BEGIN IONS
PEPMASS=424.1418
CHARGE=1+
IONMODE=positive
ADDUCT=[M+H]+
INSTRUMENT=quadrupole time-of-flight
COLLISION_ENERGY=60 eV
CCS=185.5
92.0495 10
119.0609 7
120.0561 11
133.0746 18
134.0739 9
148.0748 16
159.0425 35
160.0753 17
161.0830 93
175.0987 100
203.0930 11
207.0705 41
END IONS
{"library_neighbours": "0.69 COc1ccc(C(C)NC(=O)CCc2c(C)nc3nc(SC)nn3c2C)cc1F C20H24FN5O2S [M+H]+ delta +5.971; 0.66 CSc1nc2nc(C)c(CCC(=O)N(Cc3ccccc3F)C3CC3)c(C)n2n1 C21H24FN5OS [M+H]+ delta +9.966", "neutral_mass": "423.1341", "candidate_formulas": "C19H20F3N5OS (+1.1 ppm), C12H23FN9O3PS (-5.0 ppm), C26H18FN3O2 (-8.9 ppm); 181 CHNOPSFCl formulas within 10 ppm", "formula": "C19H20F3N5OS", "groups": "amide, thioether, benzene ring, pyrimidine, trifluoromethyl", "smiles": "n1c(SC)nn2c(C)c(CCC(=O)NCc3cccc(C(F)(F)F)c3)c(C)nc12"}
